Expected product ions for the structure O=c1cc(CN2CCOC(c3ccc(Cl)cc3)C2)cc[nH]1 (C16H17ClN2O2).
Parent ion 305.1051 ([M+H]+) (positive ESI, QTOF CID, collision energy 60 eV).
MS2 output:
INTENSE (above 30% of base peak): [130.0657 [C9H8N+], 80.0502 [C5H6N+]]
MODERATE (5-30%): [190.0655, 180.0806, 166.0424 [C9H9ClN+], 164.0267 [C9H7ClN+], 125.0158 [C7H6Cl+], 117.0576 [C8H7N+], 109.0528, 108.0451 [C6H6NO+], 103.0548 [C8H7+], 91.0420 [C6H5N+]]
Ion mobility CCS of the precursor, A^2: 176.2
